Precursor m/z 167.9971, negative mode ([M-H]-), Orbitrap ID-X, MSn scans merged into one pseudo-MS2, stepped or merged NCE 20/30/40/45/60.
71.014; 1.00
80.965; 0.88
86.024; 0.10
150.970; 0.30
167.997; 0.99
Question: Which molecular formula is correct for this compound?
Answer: C3H7NO5S
Question: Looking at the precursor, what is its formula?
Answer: C3H6NO5S-
Question: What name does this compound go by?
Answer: L-Cysteic acid
Question: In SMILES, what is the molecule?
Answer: NC(CS(=O)(=O)O)C(=O)O
